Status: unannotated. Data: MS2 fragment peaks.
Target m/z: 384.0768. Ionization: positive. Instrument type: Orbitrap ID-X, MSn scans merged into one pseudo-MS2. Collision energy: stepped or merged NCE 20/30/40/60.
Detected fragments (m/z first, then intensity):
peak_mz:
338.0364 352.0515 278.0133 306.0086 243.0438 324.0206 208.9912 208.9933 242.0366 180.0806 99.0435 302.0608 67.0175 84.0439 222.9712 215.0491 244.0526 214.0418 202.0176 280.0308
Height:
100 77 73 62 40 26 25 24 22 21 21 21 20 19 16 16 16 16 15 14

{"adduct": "[M+H]+", "formula": "C18H19Cl2NO4", "smiles": "CCOC(=O)C1=C(C)NC(C)=C(C(=O)OC)C1c1cccc(Cl)c1Cl", "name": "felodipine"}
